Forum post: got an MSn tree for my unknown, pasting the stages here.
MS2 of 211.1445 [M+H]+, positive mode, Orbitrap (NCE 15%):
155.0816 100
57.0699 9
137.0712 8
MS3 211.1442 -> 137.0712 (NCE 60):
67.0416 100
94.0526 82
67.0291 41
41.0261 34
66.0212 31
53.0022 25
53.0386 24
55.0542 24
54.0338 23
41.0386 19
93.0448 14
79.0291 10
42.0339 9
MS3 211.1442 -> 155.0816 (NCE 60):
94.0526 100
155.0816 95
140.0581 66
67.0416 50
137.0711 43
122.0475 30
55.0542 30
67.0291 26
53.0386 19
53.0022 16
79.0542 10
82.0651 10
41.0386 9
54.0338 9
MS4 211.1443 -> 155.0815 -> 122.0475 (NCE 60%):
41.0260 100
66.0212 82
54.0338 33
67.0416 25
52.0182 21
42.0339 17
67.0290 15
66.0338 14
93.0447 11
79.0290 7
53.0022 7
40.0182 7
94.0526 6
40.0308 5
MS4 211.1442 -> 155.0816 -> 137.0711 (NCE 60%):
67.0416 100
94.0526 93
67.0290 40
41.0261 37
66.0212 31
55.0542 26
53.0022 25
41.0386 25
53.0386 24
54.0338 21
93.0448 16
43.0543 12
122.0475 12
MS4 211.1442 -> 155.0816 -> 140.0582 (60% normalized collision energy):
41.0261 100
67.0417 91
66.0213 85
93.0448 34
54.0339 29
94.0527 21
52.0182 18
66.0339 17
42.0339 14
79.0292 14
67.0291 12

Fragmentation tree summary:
C11H19N2O2+ -(C4H10O)-> C7H9N2O+
C11H19N2O2+ -(C4H8)-> C7H11N2O2+ -(CH5O)-> C6H6N2O+
C11H19N2O2+ -(C4H8)-> C7H11N2O2+ -(H2O)-> C7H9N2O+
C11H19N2O2+ -(C4H8)-> C7H11N2O2+ -(CH3)-> C6H8N2O2+
- Which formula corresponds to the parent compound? C11H18N2O2
- Elucidated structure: c1(C(C)C)cc(C(=O)O)nn1C(C)(C)C
